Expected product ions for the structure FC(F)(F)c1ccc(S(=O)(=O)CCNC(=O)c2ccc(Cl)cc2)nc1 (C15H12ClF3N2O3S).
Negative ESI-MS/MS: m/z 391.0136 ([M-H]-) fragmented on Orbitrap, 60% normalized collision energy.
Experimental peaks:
(41.998,24) (111.001,20) (121.021,2) (139.011,5) (159.017,6) (161.033,23) (162.017,30) (187.012,100) (252.002,3) (259.007,6) (299.019,39)
